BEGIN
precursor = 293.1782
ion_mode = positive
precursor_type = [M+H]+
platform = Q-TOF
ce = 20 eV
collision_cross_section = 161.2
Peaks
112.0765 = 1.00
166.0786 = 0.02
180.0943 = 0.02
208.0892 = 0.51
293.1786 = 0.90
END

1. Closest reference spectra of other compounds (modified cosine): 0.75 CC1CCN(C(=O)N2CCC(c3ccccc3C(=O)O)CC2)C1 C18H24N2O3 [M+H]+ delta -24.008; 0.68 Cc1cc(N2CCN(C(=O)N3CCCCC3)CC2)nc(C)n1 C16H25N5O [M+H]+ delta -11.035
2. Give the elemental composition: C15H21FN4O
3. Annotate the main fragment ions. 208.0892 C10H11FN3O+, 112.0765 C6H10NO+
4. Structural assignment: O=C(N1CCCCC1)N1CCN(c2ncccc2F)CC1
